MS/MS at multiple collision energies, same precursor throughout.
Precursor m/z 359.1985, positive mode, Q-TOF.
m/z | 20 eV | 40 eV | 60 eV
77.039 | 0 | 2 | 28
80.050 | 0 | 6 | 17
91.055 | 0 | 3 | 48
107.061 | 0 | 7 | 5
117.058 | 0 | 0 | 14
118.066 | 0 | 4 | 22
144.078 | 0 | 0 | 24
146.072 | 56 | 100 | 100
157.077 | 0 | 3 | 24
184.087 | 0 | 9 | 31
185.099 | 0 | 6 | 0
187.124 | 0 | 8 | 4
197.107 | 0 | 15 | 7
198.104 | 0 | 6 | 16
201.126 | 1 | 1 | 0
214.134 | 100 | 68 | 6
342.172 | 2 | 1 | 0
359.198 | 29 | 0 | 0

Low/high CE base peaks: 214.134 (C13H16N3+) / 146.072 (C8H8N3+).
What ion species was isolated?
[M+H]+
Note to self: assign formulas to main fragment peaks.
214.134 C13H16N3+; 198.104 C12H12N3+; 197.107 C13H13N2+; 184.087 C11H10N3+; 157.077 C10H9N2+; 146.072 C8H8N3+; 91.055 C7H7+; 80.050 C5H6N+
Provide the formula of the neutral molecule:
C21H22N6
Report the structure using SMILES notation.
CCc1c(NCc2nncn2-c2ccccc2)cnn1-c1ccccc1C
